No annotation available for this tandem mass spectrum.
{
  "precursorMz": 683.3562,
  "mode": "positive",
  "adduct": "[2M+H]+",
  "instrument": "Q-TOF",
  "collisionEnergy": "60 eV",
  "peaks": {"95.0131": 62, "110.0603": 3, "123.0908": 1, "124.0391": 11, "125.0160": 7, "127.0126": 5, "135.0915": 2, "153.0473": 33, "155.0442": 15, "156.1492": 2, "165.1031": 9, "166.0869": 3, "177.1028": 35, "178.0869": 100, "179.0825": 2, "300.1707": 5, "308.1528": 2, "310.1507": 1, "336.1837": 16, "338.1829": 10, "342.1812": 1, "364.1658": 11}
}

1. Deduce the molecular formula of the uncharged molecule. C19H23N3O3
2. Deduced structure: CC(=O)Nc1cc(NC2CCN(C(=O)c3ccoc3)CC2)ccc1C
